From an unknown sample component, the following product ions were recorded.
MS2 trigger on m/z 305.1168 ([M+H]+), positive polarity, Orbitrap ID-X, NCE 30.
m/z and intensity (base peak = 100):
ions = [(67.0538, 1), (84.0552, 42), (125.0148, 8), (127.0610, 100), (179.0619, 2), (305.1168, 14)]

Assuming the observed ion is [M+H]+, M is 305.1168 - 1.0073 = 304.1095 Da.
Taking C15H17ClN4O from the 25 candidates at 5 ppm (+1.4 ppm error, RDBE 9).
Interpreting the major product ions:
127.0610 C4H7N4O+, loss of C11H11Cl
125.0148 C7H6Cl+, loss of C8H12N4O; chlorobenzyl
84.0552 C3H6N3+, loss of C12H12ClNO
The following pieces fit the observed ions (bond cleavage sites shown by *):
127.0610 *NC(=O)c1cnnn1C
125.0148 *C(*)c1ccc(Cl)cc1
84.0552 *c1cnnn1C
Record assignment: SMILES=Cn1nncc1C(=O)NC(c1ccc(Cl)cc1)C1CCC1; formula=C15H17ClN4O
